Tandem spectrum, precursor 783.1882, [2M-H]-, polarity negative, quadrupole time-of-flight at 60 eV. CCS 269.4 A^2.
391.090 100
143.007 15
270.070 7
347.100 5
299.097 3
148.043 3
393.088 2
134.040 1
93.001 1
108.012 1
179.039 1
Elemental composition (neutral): C16H22ClFN2O4S. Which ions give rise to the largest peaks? 143.007 C7H5ClF-. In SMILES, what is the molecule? CCS(=O)(=O)N1CCC(N(CC(=O)O)Cc2ccc(F)cc2Cl)CC1. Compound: 2-{[(2-chloro-4-fluorophenyl)methyl][1-(ethanesulfonyl)piperidin-4-yl]amino}acetic acid.
